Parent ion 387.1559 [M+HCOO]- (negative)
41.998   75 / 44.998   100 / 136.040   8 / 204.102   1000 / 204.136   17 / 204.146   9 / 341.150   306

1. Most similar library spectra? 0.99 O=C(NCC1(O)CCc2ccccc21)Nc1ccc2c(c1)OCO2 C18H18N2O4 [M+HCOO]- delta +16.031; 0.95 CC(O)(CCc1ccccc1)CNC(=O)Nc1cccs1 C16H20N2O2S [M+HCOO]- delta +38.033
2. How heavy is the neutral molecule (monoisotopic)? 342.1580
3. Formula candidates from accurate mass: C19H22N2O4 (-0.8 ppm), C14H22F4N2O3 (+3.0 ppm), C10H21F3N8S (+4.4 ppm); 28 CHNOPSFCl formulas within 5 ppm
4. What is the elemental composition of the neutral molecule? C19H22N2O4
5. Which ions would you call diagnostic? 41.998 = cyanate
6. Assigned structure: c1cccc(CCC(C)(O)CNC(=O)Nc2ccc3c(c2)OCO3)c1
7. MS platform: Orbitrap ID-X
8. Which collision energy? NCE 20
